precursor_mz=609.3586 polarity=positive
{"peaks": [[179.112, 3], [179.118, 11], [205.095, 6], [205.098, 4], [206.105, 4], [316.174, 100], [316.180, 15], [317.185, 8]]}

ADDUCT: [2M+Na]+
FORMULA: C14H23N5O2
SMILES: Cc1cc(NC(=O)NCCN2CCCCCC2=O)n(C)n1
NAME: 3-(1,3-dimethyl-1H-pyrazol-5-yl)-1-[2-(2-oxoazepan-1-yl)ethyl]urea
INSTRUMENT: Bruker timsTOF Pro 2
COLLISION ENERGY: 20/40/60 eV combined
CCS: 252.9
